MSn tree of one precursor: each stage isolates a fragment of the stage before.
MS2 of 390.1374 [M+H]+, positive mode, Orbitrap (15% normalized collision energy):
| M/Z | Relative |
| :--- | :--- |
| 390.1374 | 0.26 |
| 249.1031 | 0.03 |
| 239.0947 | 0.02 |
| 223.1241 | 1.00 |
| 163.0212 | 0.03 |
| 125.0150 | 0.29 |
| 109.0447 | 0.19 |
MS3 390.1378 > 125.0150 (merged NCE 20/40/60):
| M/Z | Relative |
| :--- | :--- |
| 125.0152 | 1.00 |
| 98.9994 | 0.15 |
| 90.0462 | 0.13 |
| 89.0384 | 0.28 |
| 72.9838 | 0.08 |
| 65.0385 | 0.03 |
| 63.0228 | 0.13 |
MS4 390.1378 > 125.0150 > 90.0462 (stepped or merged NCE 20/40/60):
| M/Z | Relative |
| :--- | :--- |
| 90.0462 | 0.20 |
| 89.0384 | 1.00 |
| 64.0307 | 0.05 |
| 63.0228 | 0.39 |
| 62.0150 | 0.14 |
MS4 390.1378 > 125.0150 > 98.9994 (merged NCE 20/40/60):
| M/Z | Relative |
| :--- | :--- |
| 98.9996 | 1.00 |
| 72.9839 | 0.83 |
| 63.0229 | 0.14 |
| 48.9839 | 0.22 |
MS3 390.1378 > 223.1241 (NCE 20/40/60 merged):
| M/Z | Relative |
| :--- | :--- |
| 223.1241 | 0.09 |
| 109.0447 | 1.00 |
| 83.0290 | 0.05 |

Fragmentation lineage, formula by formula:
C20H22ClFN3O2+ -(C13H16FN3O2)-> C7H6Cl+ -(Cl)-> C7H6+
C20H22ClFN3O2+ -(C13H16FN3O2)-> C7H6Cl+ -(C2H2)-> C5H4Cl+
C20H22ClFN3O2+ -(C8H6ClNO)-> C12H16FN2O+
{"formula": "C20H21ClFN3O2", "smiles": "O=C(NCc1ccc(Cl)cc1)NCC1CC(=O)N(Cc2ccc(F)cc2)C1"}
